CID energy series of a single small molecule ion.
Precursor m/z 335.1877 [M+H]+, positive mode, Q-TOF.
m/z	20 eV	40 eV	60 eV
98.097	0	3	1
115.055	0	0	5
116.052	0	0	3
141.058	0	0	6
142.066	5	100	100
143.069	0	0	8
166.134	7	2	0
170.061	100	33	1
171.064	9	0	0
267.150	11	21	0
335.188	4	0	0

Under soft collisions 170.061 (C11H8NO+) leads; under hard collisions 142.066 (C10H8N+) leads.
fragments: 267.150 C17H19N2O+; 170.061 C11H8NO+; 142.066 C10H8N+
formula: C20H22N4O
smiles: C1CCCC(Cn2cccn2)N1C(=O)Cc1cccc2cccnc12
